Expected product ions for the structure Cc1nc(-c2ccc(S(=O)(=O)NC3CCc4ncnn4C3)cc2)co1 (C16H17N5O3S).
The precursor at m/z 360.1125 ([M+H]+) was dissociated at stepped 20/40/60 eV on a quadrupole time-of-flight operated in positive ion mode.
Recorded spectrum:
mz,intensity,formula
78.034,4,
83.048,3,
89.039,13,
95.061,3,C5H7N2+
96.056,9,C4H6N3+
103.054,2,
110.072,4,C5H8N3+
116.050,4,C8H6N+
117.034,5,
120.056,3,C6H6N3+
122.072,19,C6H8N3+
130.065,2,C9H8N+
146.060,6,C9H8NO+
158.061,68,C10H8NO+
174.055,9,
186.067,6,
222.022,10,C10H8NO3S+
360.113,100,C16H18N5O3S+
Ion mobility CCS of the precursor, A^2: 184.4
